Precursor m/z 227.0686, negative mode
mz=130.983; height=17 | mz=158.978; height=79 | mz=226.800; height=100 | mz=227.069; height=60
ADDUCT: [M+Cl]-
FORMULA: C8H16O5
INSTRUMENT: Orbitrap ID-X
COLLISION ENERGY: 15% (normalized)
